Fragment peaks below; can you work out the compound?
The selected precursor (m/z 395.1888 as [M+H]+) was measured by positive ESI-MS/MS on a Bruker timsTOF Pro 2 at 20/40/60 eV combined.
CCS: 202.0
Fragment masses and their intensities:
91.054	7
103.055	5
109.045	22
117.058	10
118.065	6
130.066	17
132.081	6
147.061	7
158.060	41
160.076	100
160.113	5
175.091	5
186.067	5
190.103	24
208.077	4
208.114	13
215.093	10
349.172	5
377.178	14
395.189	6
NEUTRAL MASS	394.1805
PRECURSOR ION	C22H24FN4O2+
FRAGMENTS	377.178 C22H22FN4O+; 190.103 C12H13FN+; 160.076 C10H10NO+; 158.060 C10H8NO+; 109.045 C7H6F+
NEUTRAL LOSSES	H2O (water) to 377.178
DIAGNOSTIC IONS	109.045 = fluorobenzyl; 91.054 = benzyl/tropylium
FORMULA	C22H23FN4O2
RDBE	13
GROUPS	amide, alcohol, benzene ring, piperidine, aryl fluoride
SMILES	Cc1ccc(-n2cc(C(=O)N3CCC(O)(Cc4ccc(F)cc4)CC3)nn2)cc1
